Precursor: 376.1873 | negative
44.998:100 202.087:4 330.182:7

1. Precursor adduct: [M+HCOO]-
2. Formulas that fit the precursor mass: C16H27F2N3S (-0.8 ppm), C18H25N3O3 (-1.5 ppm), C12H26N7O2P (+1.6 ppm), C13H25F4N3O2 (+2.4 ppm), C15H26FN3O4 (-4.9 ppm); 14 CHNOPSFCl formulas within 5 ppm
3. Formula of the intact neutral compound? C18H25N3O3
4. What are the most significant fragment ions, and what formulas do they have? 330.182 C18H24N3O3-, 202.087 C12H12NO2-
5. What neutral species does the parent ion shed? CH2O2 (formic acid from the adduct) to 330.182
6. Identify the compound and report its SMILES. CCOc1ccc(C2CC2NC(=O)N2CC(=O)N(C)C(C)C2)cc1
7. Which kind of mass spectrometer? Orbitrap ID-X
8. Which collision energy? NCE 15%
